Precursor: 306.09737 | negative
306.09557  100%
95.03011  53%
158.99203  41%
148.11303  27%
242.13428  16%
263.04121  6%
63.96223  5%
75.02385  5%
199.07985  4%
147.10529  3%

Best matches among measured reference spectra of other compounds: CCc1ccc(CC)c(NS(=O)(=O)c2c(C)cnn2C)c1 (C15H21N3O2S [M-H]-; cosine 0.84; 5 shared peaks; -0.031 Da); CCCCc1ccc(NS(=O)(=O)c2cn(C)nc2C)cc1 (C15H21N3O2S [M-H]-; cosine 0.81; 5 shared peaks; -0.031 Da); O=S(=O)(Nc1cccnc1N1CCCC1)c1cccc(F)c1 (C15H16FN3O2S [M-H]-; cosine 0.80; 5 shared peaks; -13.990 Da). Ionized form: [M-H]-. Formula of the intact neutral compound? C16H18FNO2S. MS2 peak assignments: 158.99203 C6H4FO2S-; 148.11303 C10H14N-; 95.03011 C6H4F-. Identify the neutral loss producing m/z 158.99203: C10H13N. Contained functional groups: aniline nitrogen; sulfonamide; benzene ring; aryl fluoride. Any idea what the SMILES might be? CCCCc1ccc(NS(=O)(=O)c2ccc(F)cc2)cc1. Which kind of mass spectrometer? Orbitrap ID-X, MSn scans merged into one pseudo-MS2. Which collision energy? stepped or merged NCE 20/40/45/60.
